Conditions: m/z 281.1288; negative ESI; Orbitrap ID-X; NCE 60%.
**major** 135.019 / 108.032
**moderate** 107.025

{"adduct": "[M-H]-", "formula": "C17H18N2O2", "fragments": "135.019 C6H3N2O2-; 108.032 C5H4N2O-; 107.025 C5H3N2O-", "groups": "amide; methoxy; benzene ring; pyridine", "smiles": "COc1ccc(NC(=O)C(c2ccccc2)C2CC2)cn1"}
